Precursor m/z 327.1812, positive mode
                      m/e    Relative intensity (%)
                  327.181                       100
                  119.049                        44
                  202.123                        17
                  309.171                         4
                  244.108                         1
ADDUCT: [M+H]+
NEUTRAL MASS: 326.1743
FORMULA: C18H22N4O2
FRAGMENTS: 309.171 C18H21N4O+; 202.123 C13H16NO+; 119.049 C8H7O+
SMILES: N1(C(=O)c2cccc(C)c2)CCC(Nc2cc(OC)ncn2)CC1
INSTRUMENT: Orbitrap ID-X
COLLISION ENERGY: NCE 20%
